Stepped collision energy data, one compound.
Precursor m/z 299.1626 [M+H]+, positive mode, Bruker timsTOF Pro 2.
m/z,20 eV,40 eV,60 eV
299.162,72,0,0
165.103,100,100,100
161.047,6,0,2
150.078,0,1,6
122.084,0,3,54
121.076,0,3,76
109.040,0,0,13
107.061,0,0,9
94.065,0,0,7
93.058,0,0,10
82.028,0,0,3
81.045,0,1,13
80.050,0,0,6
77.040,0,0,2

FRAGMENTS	165.103 C9H13N2O+; 122.084 C7H10N2+; 121.076 C7H9N2+; 109.040 C5H5N2O+; 81.045 C4H5N2+
FORMULA	C15H18N6O
SMILES	Cn1nc(C(C)(C)C)cc1C(=O)Nc1ccnc2ccnn12
